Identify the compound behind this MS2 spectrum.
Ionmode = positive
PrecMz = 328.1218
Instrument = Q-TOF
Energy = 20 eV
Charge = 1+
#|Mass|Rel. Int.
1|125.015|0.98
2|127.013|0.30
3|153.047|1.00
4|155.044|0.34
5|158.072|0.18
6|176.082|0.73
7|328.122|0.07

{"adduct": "[M+H]+", "formula": "C18H18ClN3O", "smiles": "c1(C)nc(C(=O)N(C)C(C)Cc2ccc(Cl)cc2)ccc1C#N"}
